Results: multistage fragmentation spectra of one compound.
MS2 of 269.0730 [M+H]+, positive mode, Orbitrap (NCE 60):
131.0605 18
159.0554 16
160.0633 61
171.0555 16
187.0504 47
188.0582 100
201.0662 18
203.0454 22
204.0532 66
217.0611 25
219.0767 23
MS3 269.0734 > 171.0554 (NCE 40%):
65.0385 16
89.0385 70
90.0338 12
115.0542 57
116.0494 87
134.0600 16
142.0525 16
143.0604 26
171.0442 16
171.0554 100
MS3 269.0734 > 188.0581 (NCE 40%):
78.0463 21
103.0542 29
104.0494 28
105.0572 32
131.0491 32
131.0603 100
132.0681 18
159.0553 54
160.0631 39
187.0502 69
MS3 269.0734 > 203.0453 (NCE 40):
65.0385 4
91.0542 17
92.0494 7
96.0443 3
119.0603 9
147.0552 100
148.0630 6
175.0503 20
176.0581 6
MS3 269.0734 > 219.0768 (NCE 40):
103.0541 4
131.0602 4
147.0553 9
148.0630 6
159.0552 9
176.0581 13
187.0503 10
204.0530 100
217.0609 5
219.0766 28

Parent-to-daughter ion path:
C12H11F2N2O3+ -(C2H4F2O2)-> C10H7N2O+
C12H11F2N2O3+ -(C2H3F2O)-> C10H8N2O2+
C12H11F2N2O3+ -(C2H4F2)-> C10H7N2O3+
C12H11F2N2O3+ -(CF2)-> C11H11N2O3+
Which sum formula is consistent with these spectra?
C12H10F2N2O3
Compound:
zardaverine
Please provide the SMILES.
FC(F)Oc1ccc(-c2ccc(=O)[nH]n2)cc1OC
